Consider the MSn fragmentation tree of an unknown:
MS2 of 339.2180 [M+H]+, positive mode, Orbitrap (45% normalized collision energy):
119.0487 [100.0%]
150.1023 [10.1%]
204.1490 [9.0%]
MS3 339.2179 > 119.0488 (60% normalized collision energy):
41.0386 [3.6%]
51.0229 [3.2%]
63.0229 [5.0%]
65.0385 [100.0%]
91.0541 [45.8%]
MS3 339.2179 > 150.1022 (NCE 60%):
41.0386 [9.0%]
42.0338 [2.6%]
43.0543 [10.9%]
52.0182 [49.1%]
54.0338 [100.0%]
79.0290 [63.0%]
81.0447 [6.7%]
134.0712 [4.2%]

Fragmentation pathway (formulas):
C20H27N4O+ -(C12H20N4)-> C8H7O+
C20H27N4O+ -(C12H15NO)-> C8H12N3+
Formula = C20H26N4O
Smiles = CC(C)c1nccc(N2CCC(NC(=O)c3ccccc3C)CC2)n1
